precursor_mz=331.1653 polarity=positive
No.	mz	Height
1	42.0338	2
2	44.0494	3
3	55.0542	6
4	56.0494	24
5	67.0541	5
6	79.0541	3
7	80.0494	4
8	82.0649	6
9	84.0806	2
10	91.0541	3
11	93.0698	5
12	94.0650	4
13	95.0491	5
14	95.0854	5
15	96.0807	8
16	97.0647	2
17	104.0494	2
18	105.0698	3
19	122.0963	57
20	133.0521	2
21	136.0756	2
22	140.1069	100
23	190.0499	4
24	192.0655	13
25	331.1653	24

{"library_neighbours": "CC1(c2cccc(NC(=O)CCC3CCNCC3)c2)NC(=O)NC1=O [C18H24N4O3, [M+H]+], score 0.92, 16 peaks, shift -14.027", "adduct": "[M+H]+", "formula": "C18H22N2O4", "smiles": "COC(=O)c1cc2cc(NC(=O)CCC3CCNCC3)ccc2o1", "name": "methyl 5-[3-(piperidin-4-yl)propanamido]-1-benzofuran-2-carboxylate", "instrument": "Orbitrap ID-X, MSn scans merged into one pseudo-MS2", "collision_energy": "merged NCE 20/30/40/60"}
